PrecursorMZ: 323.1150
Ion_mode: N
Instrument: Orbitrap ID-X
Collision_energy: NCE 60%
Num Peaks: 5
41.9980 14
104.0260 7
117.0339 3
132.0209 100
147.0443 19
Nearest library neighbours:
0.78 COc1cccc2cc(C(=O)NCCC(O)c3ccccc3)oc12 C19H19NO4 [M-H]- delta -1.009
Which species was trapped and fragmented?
[M-H]-
Monoisotopic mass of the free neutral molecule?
324.1222
What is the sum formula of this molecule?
C17H16N4O3
Formula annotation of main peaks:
104.0260 C5H2N3-, 41.9980 CNO-
Which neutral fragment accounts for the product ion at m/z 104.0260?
C12H13NO3
Compound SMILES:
COc1cccc2cc(C(=O)NC3CN(c4cnccn4)C3)oc12
